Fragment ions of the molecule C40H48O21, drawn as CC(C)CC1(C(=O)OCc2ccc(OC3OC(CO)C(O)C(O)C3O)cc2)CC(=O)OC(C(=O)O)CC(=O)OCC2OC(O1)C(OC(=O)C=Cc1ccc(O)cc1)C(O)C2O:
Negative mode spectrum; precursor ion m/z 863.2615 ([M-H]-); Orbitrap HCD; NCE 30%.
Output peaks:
#	m/z	intensidad
1	115.003	170
2	153.055	161
3	157.014	294
4	161.061	118
5	163.040	142
6	187.040	999
7	205.050	261
8	217.035	167
